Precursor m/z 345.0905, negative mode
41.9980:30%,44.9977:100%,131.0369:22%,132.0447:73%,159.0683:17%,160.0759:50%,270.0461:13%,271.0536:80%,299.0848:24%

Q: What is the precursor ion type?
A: [M+HCOO]-
Q: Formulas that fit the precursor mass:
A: C8H20N4O4S2 (-1.0 ppm), C16H16N2O2S (-3.2 ppm), C14H10F2N6 (-4.0 ppm), C10H21ClN2O4S (+4.1 ppm), C16H13FN2O3 (+4.3 ppm); 25 CHNOPSFCl formulas within 5 ppm
Q: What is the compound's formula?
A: C16H16N2O2S
Q: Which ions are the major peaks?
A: 299.0848 C16H15N2O2S-; 271.0536 C14H11N2O2S-; 160.0759 C10H10NO-; 132.0447 C8H6NO-; 41.9980 CNO-
Q: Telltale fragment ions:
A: 41.9980 = cyanate
Q: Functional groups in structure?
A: amide, lactam, benzene ring, thiophene
Q: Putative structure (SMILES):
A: CCN1C(=O)Cc2cc(C(=O)NCc3cccs3)ccc21
Q: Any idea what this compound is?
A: 1-ETHYL-2-OXO-N-[(THIOPHEN-2-YL)METHYL]-2,3-DIHYDRO-1H-INDOLE-5-CARBOXAMIDE
Q: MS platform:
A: Orbitrap ID-X
Q: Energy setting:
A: NCE 60
